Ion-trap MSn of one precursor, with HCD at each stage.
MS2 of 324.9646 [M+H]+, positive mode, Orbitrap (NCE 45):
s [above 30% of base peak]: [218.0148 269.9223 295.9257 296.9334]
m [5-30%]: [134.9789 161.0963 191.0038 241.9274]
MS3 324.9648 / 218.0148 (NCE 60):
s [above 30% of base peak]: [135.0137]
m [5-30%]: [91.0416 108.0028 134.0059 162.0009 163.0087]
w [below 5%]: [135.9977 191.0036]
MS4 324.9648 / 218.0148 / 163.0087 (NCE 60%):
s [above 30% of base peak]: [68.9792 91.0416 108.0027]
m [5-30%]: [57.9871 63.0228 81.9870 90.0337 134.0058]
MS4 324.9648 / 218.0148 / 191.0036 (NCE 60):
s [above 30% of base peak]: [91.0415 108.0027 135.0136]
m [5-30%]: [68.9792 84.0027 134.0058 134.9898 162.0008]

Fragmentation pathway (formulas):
C12H10BrN2O2S+, minus C2H4Br gives C10H6N2O2S+, minus C2HNO gives C8H5NOS+
C12H10BrN2O2S+, minus C2H4Br gives C10H6N2O2S+, minus CHN gives C9H5NO2S+
1. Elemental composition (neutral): C12H9BrN2O2S
2. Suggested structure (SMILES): c1cc(Br)c(OCC)c2sc3nc[nH]c(=O)c3c12
